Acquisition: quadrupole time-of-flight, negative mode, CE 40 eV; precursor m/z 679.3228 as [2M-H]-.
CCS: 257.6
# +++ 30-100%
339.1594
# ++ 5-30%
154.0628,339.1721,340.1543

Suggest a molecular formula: C17H20N6O2
Identify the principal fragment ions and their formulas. 154.0628 C6H8N3O2-
What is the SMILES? c12ccccc1nc(NC1CCN(c3cc(=O)n(C)c(=O)n3C)C1)[nH]2
